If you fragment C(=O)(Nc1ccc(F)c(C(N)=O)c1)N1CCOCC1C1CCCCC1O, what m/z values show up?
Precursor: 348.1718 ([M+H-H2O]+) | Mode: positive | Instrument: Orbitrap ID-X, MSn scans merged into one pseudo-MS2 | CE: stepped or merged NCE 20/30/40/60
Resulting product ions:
S (over 30%):
168.1383
M (5 to 30%):
86.0598; 55.0542; 348.1718; 224.0831; 58.0650; 83.0854; 72.0442
W (up to 5%):
44.0494; 166.1226; 266.0938; 81.0697
